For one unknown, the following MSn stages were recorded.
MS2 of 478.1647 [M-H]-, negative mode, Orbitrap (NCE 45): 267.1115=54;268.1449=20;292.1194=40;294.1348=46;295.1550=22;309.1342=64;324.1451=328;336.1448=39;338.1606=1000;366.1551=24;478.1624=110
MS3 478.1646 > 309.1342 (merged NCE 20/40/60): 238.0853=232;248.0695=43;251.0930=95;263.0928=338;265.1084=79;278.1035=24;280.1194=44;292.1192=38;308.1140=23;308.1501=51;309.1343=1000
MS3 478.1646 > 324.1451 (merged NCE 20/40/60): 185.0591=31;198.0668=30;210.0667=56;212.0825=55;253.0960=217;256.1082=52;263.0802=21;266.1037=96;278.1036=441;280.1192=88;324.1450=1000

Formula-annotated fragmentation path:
C25H25ClN5O3- -(C8H8ClNO)-> C17H17N4O2-
C25H25ClN5O3- -(C8H7ClO)-> C17H18N5O2-
Question: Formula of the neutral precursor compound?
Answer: C25H26ClN5O3
Question: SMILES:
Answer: Cc1cc(N2CCOCC2)cc2[nH]c(-c3c(NCC(O)c4cccc(Cl)c4)cc[nH]c3=O)nc12
